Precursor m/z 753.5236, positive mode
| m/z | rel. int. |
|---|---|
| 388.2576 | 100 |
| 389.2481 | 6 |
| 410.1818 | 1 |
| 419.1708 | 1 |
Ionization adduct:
[2M+Na]+
Anyone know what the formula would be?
C20H35N3O3
Which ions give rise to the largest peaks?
388.2576 C20H35N3NaO3+
Instrument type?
Bruker timsTOF Pro 2
CE:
40 eV
CCS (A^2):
279.6
